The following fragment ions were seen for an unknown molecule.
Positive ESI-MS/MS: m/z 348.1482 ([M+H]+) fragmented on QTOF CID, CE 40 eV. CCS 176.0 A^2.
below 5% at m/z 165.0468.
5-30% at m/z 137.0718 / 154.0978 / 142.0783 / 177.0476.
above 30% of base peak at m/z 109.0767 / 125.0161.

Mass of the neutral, [M+H]+ basis: 348.1482 - 1.0073 = 347.1409 Da
Elemental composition C18H22ClN3O2 (+2.5 ppm, RDBE 9), picked from 65 formulas within 10 ppm.
Main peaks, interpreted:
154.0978 C7H12N3O+, loss of C11H11ClO
142.0783 C11H10+, loss of C7H13ClN3O2
137.0718 C7H9N2O+, loss of C11H14ClNO
125.0161 C7H6Cl+, loss of C11H17N3O2; chlorobenzyl
109.0767 C6H9N2+, loss of C12H14ClNO2
Structure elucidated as Cc1n[nH]c(C)c1CC(=O)NC1(Cc2ccc(Cl)cc2)CCOC1; its formula is C18H22ClN3O2.
